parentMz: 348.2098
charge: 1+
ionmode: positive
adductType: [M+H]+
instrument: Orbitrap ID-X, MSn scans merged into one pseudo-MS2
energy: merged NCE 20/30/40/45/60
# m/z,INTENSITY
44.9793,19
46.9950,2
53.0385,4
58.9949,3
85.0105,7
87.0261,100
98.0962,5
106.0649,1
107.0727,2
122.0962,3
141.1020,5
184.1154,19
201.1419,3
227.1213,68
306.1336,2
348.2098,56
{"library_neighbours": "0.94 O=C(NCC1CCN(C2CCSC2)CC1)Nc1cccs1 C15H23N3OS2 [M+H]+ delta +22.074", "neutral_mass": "347.2031", "formula": "C19H29N3OS", "groups": "tertiary amine, urea, thioether, benzene ring, piperidine", "smiles": "Cc1ccc(NC(=O)NCC2CCN(C3CCSC3)CC2)cc1C"}
